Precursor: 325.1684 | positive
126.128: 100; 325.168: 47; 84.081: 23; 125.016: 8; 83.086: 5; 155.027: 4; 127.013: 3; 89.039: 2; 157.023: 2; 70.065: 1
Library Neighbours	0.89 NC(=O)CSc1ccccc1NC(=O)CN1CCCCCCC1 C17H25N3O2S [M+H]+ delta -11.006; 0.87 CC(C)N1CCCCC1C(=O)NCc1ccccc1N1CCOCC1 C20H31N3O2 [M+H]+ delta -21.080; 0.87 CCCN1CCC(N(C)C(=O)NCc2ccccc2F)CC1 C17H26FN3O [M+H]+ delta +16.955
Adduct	[M+H]+
Formula	C17H25ClN2O2
Groups	amide, methoxy, tertiary amine, benzene ring, piperidine, aryl chloride
Smiles	CC1CN(CC(=O)NCc2cc(Cl)ccc2OC)CCC1C
Instrument	Bruker timsTOF Pro 2
Collision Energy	20/40/60 eV combined
Ccs	184.4
